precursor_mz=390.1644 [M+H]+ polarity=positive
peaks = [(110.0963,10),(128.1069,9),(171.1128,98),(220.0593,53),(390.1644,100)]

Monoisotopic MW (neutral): 389.1573
Candidate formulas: C20H24FN3O2S (-0.5 ppm), C15H27F3NO5P (-2.0 ppm), C13H27ClF2N5O2P (+3.2 ppm); 49 CHNOPSFCl formulas within 5 ppm
Provide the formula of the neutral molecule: C20H24FN3O2S
Write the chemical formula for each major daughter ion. 220.0593 C12H11FNS+, 171.1128 C8H15N2O2+, 110.0963 C7H12N+
Common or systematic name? Ibiglustat
Structure, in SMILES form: CC(C)(NC(=O)OC1CN2CCC1CC2)c1csc(-c2ccc(F)cc2)n1
Which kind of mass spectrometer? Orbitrap ID-X
Energy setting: NCE 20
